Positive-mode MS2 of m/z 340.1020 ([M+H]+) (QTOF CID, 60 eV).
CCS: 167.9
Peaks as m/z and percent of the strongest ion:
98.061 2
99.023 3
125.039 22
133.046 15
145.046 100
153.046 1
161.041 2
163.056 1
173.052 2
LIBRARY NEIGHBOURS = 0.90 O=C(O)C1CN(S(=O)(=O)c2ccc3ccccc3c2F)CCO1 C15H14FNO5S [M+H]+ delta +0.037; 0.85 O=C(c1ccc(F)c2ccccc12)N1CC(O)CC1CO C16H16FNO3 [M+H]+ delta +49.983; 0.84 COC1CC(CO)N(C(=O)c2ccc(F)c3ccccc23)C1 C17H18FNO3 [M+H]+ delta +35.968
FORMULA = C16H18FNO4S
PRECURSOR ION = C16H19FNO4S+
FRAGMENTS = 145.046 C10H6F+
SMILES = COCC1CN(S(=O)(=O)c2ccc3ccccc3c2F)CCO1
